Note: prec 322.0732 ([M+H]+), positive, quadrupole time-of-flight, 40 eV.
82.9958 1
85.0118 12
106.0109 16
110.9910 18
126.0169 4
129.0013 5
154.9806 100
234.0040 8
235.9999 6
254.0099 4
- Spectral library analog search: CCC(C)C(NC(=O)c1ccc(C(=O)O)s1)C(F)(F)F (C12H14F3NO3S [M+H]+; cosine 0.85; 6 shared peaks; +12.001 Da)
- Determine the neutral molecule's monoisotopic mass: 321.0646
- Elemental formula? C13H14F3NO3S
- Annotation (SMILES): O=C(O)c1ccc(C(=O)N(CC2CCC2)CC(F)(F)F)s1
